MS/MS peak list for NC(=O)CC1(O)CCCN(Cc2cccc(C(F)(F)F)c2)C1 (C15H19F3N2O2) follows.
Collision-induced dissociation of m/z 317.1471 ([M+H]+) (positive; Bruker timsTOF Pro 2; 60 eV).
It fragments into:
159.0422:100[C8H6F3+] 109.0455:35 119.0301:6 139.0362:6
CCS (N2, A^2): 169.7
